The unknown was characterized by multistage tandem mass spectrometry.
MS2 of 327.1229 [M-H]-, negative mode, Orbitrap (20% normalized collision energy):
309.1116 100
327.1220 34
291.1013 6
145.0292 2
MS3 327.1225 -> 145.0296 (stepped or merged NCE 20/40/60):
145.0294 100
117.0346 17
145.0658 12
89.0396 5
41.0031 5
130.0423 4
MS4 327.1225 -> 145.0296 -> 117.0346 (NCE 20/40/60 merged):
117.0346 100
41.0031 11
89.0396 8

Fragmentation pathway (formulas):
C19H19O5- -(C10H14O3)-> C9H5O2- -(CO)-> C8H5O-
{"formula": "C19H20O5", "class": "Tetralins", "smiles": "C12(O)CCC3=C(C(=O)CC(C)C3)C1C(=O)c1cccc(O)c1C2O", "name": "Panglimycin C"}
